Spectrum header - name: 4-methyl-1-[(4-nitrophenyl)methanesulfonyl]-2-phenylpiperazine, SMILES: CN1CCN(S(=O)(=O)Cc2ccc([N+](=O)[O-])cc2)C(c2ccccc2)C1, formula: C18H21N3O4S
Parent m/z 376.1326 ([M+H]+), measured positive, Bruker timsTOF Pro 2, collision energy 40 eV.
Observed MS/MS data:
78.0466 (22)
85.0762 (81)
105.0707 (6)
106.0420 (30)
119.0729 (6)
131.0736 (7)
132.0815 (12)
133.0891 (30)
134.0973 (74)
136.0401 (44)
144.0813 (10)
146.0972 (100)
160.1120 (5)
175.1233 (7)
179.0816 (8)
376.1326 (18)
Ion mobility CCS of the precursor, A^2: 185.8
